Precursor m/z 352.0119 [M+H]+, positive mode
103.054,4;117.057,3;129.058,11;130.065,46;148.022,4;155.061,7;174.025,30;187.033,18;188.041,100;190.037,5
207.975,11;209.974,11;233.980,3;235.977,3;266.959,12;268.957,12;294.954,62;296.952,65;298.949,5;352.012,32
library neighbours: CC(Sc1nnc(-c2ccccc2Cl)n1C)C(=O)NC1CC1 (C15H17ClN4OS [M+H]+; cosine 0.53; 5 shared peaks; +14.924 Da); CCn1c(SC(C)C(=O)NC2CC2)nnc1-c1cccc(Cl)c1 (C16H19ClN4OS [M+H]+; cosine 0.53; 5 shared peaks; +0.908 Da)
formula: C14H14BrN3OS
smiles: c1cc(Br)ccc1-n1ccnc1SCC(=O)NC1CC1
instrument: Bruker timsTOF Pro 2
collision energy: stepped 20/40/60 eV
ccs: 175.2
